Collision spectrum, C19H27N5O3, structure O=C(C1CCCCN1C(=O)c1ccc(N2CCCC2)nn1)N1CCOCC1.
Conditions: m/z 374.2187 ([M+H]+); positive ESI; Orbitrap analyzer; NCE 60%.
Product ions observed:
minor:
121.0761, 81.0447
moderate:
259.1558, 176.0822, 148.0757, 131.0604, 120.0808
major:
194.0926
